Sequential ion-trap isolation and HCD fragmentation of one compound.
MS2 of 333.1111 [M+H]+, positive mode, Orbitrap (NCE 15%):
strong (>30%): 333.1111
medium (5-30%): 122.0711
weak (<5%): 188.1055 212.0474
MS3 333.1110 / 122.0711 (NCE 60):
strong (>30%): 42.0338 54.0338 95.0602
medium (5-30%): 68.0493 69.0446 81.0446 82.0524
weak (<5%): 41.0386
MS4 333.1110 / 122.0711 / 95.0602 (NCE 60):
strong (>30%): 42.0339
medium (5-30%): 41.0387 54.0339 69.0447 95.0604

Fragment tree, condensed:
C16H18ClN4O2+, minus C10H10ClNO2 gives C6H8N3+, minus CHN gives C5H7N2+
Q: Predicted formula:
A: C16H17ClN4O2
Q: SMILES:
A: Cc1cc2n(CCNC(=O)COc3ccc(Cl)cc3)ccn2n1
